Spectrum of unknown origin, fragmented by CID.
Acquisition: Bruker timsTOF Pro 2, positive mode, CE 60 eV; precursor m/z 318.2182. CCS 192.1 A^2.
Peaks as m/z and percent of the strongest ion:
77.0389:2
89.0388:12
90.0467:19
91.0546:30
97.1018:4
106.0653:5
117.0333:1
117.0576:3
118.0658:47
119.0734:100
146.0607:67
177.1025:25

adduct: [M+H]+
neutral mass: 317.2103
precursor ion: C18H28N3O2+
fragments: 177.1025 C10H13N2O+, 146.0607 C9H8NO+, 119.0734 C8H9N+, 118.0658 C8H8N+, 91.0546 C7H7+
diagnostic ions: 91.0546 = benzyl/tropylium, 77.0389 = phenyl
formula: C18H27N3O2
rdbe: 7
groups: amide, aniline nitrogen, benzene ring
smiles: CNC(=O)Cc1ccc(NCC(=O)NC2CCCCC2C)cc1
